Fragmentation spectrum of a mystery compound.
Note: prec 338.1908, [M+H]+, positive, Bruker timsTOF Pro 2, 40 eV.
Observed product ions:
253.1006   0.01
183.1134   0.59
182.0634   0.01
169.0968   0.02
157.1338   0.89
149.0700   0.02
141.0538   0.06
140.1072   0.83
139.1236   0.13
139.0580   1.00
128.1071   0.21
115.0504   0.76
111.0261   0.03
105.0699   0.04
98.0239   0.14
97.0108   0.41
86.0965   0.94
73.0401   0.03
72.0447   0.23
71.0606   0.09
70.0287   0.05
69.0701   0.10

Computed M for [M+H]+: 338.1908 - 1.0073 = 337.1835
Even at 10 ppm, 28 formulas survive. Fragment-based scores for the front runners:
C14H28FN3O3S -0.1 ppm, 99%
C17H27N3O2S +3.3 ppm, 100%
C14H23N7O3 -8.0 ppm, 93%
best_formula=C17H27N3O2S ppm_error=+3.3 rdbe=6
Can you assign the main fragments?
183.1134 C9H15N2O2+, loss of C8H13NS
157.1338 C8H17N2O+, loss of C9H11NOS
140.1072 C8H14NO+, loss of C9H14N2OS
139.0580 C8H11S+, loss of C9H17N3O2
128.1071 C7H14NO+, loss of C10H14N2OS
115.0504 C4H7N2O2+, loss of C13H21NS
98.0239 C4H4NO2+, loss of C13H24N2S
86.0965 C5H12N+, loss of C12H16N2O2S
72.0447 C3H6NO+, loss of C14H22N2OS
Interpreted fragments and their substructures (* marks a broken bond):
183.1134 *C(=O)NCCC(=O)NC1CCCC1
157.1338 *NCCC(=O)NC1CCCC1
140.1072 *CCC(=O)NC1CCCC1
139.0580 *CC(C)(C)c1cccs1
Candidate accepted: CC(C)(CNC(=O)NCCC(=O)NC1CCCC1)c1cccs1, C17H27N3O2S.
